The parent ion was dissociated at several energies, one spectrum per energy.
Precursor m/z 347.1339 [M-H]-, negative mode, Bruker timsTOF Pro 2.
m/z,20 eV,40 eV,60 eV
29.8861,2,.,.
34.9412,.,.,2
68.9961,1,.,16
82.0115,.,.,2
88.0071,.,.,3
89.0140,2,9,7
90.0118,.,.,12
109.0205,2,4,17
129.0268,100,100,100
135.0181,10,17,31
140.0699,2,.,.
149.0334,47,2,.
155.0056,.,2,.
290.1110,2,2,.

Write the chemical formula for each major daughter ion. 149.0334 C5H4F3N2-, 135.0181 C4H2F3N2-, 129.0268 C5H3F2N2-, 109.0205 C5H2FN2-, 68.9961 CF3-
Top-ranked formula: C14H19F3N4O3
Connectivity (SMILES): CNC(=O)C1(COC)CCCN1C(=O)Cn1ccc(C(F)(F)F)n1
